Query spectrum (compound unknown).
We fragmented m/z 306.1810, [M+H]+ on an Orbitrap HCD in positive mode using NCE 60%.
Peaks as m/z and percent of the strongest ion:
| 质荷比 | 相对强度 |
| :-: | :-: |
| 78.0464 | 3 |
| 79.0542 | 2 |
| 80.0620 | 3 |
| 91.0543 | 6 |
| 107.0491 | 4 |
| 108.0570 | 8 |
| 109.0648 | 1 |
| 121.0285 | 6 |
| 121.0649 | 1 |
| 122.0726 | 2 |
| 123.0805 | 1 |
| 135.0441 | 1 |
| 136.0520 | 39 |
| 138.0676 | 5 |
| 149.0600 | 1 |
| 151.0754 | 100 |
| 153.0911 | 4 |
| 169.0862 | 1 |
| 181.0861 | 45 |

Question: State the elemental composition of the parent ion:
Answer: C16H24N3O3+
Question: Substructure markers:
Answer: 107.0491 = hydroxybenzyl, 91.0543 = benzyl/tropylium
Question: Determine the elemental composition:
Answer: C16H23N3O3
Question: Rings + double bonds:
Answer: 7
Question: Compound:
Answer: 3-(1H-imidazol-1-yl)-N-(2,4,5-trimethoxybenzyl)-1-propanamine
Question: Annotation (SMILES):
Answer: COc1cc(OC)c(OC)cc1CNCCCn1ccnc1
